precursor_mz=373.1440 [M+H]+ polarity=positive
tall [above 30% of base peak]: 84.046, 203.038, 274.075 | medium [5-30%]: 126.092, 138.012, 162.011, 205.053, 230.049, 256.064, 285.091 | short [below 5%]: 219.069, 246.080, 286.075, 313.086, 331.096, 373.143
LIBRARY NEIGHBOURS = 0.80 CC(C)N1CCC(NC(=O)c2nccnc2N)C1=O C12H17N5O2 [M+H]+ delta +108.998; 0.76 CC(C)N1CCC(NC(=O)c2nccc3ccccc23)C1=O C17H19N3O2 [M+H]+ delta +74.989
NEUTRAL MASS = 372.1353
FORMULA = C19H21ClN4O2
FRAGMENTS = 274.075 C14H13ClN3O+; 203.038 C11H8ClN2+; 84.046 C4H6NO+
SMILES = Cc1cc(C(=O)NC2CCN(C(C)C)C2=O)nc(-c2ccc(Cl)cc2)n1
INSTRUMENT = Bruker timsTOF Pro 2
COLLISION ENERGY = 40 eV
